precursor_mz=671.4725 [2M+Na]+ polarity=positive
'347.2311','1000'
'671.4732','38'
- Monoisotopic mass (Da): 324.2413
- Formula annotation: C18H32N2O3
- Give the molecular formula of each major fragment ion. 347.2311 C18H32N2NaO3+
- Instrument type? Bruker timsTOF Pro 2
- Energy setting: 20 eV
- Collision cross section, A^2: 261.5
